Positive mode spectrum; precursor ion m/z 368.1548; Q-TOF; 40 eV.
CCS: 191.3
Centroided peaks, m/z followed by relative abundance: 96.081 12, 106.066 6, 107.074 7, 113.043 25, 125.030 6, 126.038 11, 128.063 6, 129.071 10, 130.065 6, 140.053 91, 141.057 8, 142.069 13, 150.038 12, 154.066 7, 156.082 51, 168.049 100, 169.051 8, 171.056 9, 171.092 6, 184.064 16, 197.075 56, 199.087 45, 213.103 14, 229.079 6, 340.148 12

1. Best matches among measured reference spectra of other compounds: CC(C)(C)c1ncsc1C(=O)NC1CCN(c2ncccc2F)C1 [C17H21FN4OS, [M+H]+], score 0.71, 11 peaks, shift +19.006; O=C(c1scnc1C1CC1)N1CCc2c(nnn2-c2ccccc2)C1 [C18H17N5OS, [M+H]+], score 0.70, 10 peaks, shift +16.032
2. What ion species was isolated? [M+H]+
3. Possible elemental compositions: C8H24ClF2N9OS (-1.6 ppm), C17H26N3O2PS (-2.2 ppm), C19H21N5OS (+2.3 ppm), C13H23F2N5O3S (-3.9 ppm), C11H17F4N9O (-4.6 ppm); 73 CHNOPSFCl formulas within 10 ppm
4. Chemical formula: C19H21N5OS
5. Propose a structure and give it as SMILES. C1c2nnn(-c3ccccc3)c2CCN1C(=O)c1scnc1C(C)(C)C
